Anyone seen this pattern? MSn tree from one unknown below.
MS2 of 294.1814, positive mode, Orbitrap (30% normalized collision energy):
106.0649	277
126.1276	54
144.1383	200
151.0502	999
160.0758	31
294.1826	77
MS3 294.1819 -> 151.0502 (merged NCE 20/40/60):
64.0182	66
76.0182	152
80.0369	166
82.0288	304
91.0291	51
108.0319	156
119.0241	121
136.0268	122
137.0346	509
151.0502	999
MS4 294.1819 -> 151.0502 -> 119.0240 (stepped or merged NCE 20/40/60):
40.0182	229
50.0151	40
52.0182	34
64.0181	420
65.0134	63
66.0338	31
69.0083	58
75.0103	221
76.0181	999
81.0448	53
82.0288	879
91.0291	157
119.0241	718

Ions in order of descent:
C15H24N3O3+ -(C8H17NO)-> C7H7N2O2+ -(CH4O)-> C6H3N2O+
{"adduct": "[M+H]+", "formula": "C15H23N3O3", "smiles": "COc1cc(NC(=O)N2CCC(O)CC(C)(C)C2)ccn1"}
